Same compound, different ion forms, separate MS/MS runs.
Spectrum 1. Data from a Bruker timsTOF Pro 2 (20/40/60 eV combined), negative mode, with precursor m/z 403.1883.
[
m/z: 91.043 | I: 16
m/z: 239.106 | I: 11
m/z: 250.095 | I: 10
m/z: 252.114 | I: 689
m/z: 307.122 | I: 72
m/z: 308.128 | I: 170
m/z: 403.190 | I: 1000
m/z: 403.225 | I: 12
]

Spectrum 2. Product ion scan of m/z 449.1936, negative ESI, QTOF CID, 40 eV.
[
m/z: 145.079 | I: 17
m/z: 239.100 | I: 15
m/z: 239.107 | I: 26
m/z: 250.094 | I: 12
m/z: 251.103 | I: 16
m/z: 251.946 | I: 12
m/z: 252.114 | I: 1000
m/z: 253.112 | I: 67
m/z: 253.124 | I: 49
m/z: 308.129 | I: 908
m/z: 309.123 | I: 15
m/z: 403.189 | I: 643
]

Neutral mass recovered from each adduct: 404.1956 from 403.1883 as [M-H]-; 404.1954 from 449.1936 as [M+HCOO]-.
{"formula": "C22H24N6O2", "fragments": "from the [M+HCOO]- precursor, 403.189 C22H23N6O2-, 252.114 C15H14N3O-", "smiles": "Cc1ccc(NC(=O)c2ccc(NCc3nccn3C)cc2)cc1N1CCNC1=O"}
